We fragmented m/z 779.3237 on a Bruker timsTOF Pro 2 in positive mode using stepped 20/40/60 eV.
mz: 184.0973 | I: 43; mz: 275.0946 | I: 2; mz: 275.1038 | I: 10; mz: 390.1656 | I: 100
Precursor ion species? [2M+H]+. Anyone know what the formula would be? C19H23N3O6. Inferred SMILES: COc1cc2ncn(CCCC(=O)N3CCCC3C(=O)O)c(=O)c2cc1OC.
